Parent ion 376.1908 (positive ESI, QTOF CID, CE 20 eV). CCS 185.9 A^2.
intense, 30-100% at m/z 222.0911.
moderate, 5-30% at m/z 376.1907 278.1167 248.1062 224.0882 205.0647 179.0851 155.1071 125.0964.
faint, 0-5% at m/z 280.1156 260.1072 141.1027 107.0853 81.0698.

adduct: [M+H]+
neutral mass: 375.1828
precursor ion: C16H30N3O5S+
fragments: 278.1167 C10H20N3O4S+, 260.1072 C10H18N3O3S+, 248.1062 C9H18N3O3S+, 179.0851 C6H15N2O2S+, 155.1071 C9H15O2+, 125.0964 C8H13O+
formula: C16H29N3O5S
rdbe: 4
groups: sulfonamide; urea; pyrrolidine
smiles: C1CC(NC(=O)N2CCC(S(=O)(=O)NCC)C2)CC2(CCOCC2)O1
name: N-{1,9-dioxaspiro[5.5]undecan-4-yl}-3-(ethylsulfamoyl)pyrrolidine-1-carboxamide
